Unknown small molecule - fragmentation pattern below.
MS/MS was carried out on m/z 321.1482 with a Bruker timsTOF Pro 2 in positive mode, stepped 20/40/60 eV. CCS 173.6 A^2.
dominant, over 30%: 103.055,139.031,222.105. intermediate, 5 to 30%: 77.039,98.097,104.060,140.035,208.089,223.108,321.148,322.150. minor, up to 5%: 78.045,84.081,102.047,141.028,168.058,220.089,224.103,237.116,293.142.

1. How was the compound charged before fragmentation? [M+H]+
2. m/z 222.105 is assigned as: C13H17ClN+
3. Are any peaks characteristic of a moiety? 84.081 = tetrahydropyridinium (piperidine type), 77.039 = phenyl
4. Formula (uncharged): C16H21ClN4O
5. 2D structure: OCc1cn(C2CCCN(CCc3ccc(Cl)cc3)C2)nn1
6. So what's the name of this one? (1-{1-[2-(4-chlorophenyl)ethyl]piperidin-3-yl}-1H-1,2,3-triazol-4-yl)methanol
